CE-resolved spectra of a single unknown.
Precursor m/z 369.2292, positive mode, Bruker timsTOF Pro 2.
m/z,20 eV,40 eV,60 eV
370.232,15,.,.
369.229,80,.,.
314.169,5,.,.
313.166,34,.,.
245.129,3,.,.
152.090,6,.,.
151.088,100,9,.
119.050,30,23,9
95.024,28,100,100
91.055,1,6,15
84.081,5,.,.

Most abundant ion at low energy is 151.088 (C8H11N2O+); at high energy it is 95.024 (C4H3N2O+).
- Determine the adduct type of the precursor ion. [M+H]+
- Assign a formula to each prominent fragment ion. 313.166 C17H21N4O2+, 151.088 C8H11N2O+, 119.050 C8H7O+, 95.024 C4H3N2O+, 91.055 C7H7+
- Determine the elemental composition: C21H28N4O2
- Which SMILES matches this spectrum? N1(C(=O)c2cnn(C(C)(C)C)c2)CCC(NC(=O)c2ccccc2C)CC1
